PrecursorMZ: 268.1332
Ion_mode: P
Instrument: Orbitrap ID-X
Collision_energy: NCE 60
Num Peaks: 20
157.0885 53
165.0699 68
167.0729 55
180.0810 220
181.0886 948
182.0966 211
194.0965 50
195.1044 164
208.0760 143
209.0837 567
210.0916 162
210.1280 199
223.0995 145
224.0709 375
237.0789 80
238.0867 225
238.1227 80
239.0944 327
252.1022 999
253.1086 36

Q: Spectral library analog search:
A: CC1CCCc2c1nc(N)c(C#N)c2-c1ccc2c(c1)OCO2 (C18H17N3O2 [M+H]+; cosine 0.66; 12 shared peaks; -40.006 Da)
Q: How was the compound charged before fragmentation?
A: [M+H]+
Q: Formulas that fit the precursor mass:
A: C17H17NO2 (0.0 ppm), C9H19ClFN5O (-1.1 ppm), C9H21N3O4S (+2.4 ppm); 11 CHNOPSFCl formulas within 5 ppm
Q: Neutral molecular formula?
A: C17H17NO2
Q: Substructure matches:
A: aniline nitrogen, benzene ring
Q: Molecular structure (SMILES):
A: CCc1cccc2c1N(C)Cc1cc3c(cc1-2)OCO3
Q: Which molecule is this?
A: HLY78
